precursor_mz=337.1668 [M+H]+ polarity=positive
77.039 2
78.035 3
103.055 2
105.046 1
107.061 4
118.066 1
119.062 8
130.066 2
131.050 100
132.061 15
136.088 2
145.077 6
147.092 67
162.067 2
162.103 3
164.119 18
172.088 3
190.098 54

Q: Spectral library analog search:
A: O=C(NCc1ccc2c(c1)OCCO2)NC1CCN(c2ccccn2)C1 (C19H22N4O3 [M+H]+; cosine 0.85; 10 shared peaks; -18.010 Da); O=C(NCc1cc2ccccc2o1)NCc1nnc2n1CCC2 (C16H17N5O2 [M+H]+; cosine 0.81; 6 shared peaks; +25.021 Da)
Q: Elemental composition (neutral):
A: C19H20N4O2
Q: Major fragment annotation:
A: 190.098 C10H12N3O+; 164.119 C9H14N3+; 147.092 C9H11N2+; 145.077 C9H9N2+; 131.050 C9H7O+; 119.062 C7H7N2+; 107.061 C6H7N2+; 78.035 C5H4N+
Q: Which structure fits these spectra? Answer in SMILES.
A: N1(c2ccccn2)CCC(NC(=O)NCc2cc3ccccc3o2)C1
Q: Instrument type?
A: Bruker timsTOF Pro 2
Q: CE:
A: 40 eV
Q: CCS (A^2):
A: 173.5
